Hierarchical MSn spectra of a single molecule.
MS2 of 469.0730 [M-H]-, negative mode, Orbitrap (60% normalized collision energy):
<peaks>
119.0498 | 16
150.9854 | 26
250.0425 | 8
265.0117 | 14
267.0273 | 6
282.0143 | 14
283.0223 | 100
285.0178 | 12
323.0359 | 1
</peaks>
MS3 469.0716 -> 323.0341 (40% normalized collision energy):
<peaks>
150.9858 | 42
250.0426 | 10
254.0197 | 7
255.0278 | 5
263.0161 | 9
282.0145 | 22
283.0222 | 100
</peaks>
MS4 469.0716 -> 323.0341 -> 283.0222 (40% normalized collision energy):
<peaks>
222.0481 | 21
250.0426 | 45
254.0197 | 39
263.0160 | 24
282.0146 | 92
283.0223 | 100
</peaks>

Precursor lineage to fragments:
C25H16F3O4S- -(C3H8F2O4)-> C22H8FS-
1. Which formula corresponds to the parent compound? C25H17F3O4S
2. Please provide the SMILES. CC(F)(F)c1cc(F)ccc1-c1sc2cc(O)ccc2c1Oc1ccc(C=CC(=O)O)cc1
